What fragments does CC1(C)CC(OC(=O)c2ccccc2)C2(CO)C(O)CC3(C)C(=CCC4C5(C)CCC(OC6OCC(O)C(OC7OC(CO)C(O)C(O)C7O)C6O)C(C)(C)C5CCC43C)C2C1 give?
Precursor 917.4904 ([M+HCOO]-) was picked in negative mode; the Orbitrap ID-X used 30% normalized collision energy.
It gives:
59.0135 202 C2H3O2-
71.0135 870 C3H3O2-
73.0292 345 C3H5O2-
85.0292 320 C4H5O2-
89.0241 298 C3H5O3-
101.0241 999 C4H5O3-
113.0241 665 C5H5O3-
121.0292 900 C7H5O2-
131.0344 187 C5H7O4-
161.0452 669 C6H9O5-
